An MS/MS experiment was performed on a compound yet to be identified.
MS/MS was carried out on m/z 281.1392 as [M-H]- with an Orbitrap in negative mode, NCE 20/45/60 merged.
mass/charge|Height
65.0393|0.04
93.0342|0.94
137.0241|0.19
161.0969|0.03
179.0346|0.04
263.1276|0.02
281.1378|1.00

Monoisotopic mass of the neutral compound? 282.1467
Precursor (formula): C15H21O5-
Which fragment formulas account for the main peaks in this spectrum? 179.0346 C9H7O4-; 137.0241 C7H5O3-; 93.0342 C6H5O-; 65.0393 C5H5-
Composition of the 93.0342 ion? C6H5O-
Proposed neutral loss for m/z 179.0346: C6H14O
Formula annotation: C15H22O5
Rings/DBs: 5
Class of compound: Lipids and lipid-like molecules > Prenol lipids > Sesquiterpenoids
Pathway/superclass/class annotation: Terpenoids / Sesquiterpenoids
Which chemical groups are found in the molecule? carboxylic acid, phenol, alcohol, benzene ring
Write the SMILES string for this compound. c1cc(C(=O)O)cc(O)c1C(C)(O)CCCC(C)(C)O
Which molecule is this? Hydroxysydonic acid
Typical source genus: Aspergillus
